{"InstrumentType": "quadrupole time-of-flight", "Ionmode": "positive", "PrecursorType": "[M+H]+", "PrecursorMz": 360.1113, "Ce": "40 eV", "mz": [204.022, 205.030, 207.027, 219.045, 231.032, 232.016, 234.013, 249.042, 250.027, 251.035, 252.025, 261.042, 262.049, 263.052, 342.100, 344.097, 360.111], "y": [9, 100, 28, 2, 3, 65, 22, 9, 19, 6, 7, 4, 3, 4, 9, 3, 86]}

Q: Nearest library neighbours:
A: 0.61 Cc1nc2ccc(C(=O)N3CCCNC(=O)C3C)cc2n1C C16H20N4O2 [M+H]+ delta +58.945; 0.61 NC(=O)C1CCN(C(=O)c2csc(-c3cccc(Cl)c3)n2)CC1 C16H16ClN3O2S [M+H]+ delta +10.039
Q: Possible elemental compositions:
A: C15H21NO7S (+0.4 ppm), C18H18ClN3O3 (+1.0 ppm), C14H16F3N5OS (+3.5 ppm); 91 CHNOPSFCl formulas within 10 ppm
Q: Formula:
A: C18H18ClN3O3
Q: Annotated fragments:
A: 250.027 C12H9ClNO3+; 232.016 C12H7ClNO2+; 204.022 C11H7ClNO+
Q: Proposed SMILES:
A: O=C1CCCC(CNC(=O)c2ccc(Oc3ccncc3)c(Cl)c2)N1
